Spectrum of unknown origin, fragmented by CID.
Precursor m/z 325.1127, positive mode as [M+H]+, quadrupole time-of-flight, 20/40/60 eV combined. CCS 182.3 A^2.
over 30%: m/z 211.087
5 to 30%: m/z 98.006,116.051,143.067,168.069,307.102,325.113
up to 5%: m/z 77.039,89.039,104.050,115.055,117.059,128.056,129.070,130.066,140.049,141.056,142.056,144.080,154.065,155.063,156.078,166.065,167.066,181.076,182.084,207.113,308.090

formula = C17H16N4OS
groups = amide, benzene ring, pyrazole, thiazole
smiles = O=C(NCc1nccs1)c1cc(C2CC2)nn1-c1ccccc1
